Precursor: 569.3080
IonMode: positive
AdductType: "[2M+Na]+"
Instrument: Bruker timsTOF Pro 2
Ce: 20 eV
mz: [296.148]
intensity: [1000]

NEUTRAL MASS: 273.1590
FORMULA: C14H19N5O
